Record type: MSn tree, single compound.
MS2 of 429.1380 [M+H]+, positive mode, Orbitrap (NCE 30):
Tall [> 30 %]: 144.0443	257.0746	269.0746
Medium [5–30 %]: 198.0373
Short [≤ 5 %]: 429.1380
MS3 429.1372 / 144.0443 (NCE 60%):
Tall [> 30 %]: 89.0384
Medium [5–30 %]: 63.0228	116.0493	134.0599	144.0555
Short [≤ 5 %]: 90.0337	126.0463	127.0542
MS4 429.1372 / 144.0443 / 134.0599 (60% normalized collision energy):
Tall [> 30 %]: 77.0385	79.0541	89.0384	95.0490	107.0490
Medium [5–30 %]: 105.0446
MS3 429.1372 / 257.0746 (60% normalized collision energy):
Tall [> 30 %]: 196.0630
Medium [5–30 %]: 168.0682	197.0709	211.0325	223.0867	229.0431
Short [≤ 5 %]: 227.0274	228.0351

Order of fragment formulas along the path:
C24H21N4O2S+, minus C15H15N3OS gives C9H6NO+
C24H21N4O2S+, minus C10H8N2O gives C14H13N2OS+
1. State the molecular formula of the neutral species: C24H20N4O2S
2. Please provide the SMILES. CCN1C(=O)c2cccnc2Sc2cc(CNC(=O)c3cccc4[nH]ccc34)ccc21
3. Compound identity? N-[(6-ETHYL-5-OXO-5,6-DIHYDROPYRIDO[2,3-B][1,5]BENZOTHIAZEPIN-9-YL)METHYL]-1H-INDOLE-4-CARBOXAMIDE
